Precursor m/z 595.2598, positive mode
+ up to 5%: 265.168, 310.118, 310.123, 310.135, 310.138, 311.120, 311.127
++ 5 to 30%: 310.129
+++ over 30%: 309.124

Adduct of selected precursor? [2M+Na]+
Composition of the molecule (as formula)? C13H22N2O3S
Can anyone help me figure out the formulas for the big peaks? 309.124 C13H22N2NaO3S+
MS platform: Bruker timsTOF Pro 2
CE: 20 eV
Collision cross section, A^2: 238.7
